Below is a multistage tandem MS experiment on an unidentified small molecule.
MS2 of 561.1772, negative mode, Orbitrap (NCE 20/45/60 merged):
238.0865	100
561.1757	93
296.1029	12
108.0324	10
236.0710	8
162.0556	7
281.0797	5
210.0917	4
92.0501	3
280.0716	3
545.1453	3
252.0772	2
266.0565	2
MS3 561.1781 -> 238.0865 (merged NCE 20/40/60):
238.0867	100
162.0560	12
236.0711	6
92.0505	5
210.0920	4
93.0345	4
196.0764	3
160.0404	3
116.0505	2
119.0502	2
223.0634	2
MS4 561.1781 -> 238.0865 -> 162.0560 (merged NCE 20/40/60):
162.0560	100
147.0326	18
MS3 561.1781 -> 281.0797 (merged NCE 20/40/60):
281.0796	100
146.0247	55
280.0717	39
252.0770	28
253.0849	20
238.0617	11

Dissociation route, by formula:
C32H25N4O6- -(C17H13N3O4)-> C15H12NO2- -(C6H4)-> C9H8NO2-
ADDUCT	[M-H]-
FORMULA	C32H26N4O6
SMILES	COc1cc2nccc(Oc3ccc(NC(=O)c4cc5c(n(-c6ccccc6)c4=O)CCCC5=O)nc3)c2cc1OC
